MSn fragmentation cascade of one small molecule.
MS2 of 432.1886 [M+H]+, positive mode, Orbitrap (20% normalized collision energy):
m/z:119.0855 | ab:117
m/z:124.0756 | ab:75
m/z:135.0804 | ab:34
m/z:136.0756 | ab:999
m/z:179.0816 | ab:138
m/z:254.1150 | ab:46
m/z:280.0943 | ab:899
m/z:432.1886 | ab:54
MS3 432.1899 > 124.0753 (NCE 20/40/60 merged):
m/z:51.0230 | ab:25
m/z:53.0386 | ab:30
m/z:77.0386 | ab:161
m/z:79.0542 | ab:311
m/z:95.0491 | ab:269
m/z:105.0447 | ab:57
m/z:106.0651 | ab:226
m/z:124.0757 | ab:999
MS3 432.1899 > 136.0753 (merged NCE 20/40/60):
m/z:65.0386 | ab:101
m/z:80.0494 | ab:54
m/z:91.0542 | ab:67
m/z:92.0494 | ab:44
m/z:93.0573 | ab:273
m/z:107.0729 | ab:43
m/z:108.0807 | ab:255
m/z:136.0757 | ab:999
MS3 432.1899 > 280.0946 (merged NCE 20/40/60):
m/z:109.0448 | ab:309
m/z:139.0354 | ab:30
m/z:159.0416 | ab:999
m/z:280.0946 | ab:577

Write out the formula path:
C23H25F3N3O2+ -(C16H15F3N2O)-> C7H10NO+
C23H25F3N3O2+ -(C15H15F3N2O)-> C8H10NO+
C23H25F3N3O2+ -(C8H12N2O)-> C15H13F3NO+
FORMULA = C23H24F3N3O2
SMILES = [nH]1c(C)cc(C)c(CNC(=O)c2c(C)cn(Cc3ccc(C(F)(F)F)cc3)c2C)c1=O
NAME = DM-01
